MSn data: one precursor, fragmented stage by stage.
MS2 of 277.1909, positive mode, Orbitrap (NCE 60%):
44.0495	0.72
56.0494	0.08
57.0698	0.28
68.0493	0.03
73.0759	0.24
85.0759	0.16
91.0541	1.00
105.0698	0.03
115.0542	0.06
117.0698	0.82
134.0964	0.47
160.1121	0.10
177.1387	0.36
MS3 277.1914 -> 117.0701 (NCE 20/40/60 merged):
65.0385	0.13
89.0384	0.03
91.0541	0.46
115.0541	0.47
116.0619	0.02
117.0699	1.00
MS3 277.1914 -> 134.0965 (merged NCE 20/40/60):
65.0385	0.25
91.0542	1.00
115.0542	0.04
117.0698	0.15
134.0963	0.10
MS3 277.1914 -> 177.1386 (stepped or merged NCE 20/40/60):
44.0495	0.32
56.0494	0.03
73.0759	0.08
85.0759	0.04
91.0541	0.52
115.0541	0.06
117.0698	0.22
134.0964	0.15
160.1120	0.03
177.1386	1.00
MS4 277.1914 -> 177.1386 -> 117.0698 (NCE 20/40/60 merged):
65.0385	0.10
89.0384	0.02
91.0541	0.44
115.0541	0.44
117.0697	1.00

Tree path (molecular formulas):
C16H25N2O2+ -(C7H16N2O2)-> C9H9+
C16H25N2O2+ -(C7H13NO2)-> C9H12N+
C16H25N2O2+ -(C5H8O2)-> C11H17N2+ -(C2H8N2)-> C9H9+
{"adduct": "[M+H]+", "formula": "C16H24N2O2", "smiles": "CC(C)(C)OC(=O)N1CCNCC1Cc1ccccc1", "name": "(S)-1-Boc-2-benzylpiperazine"}
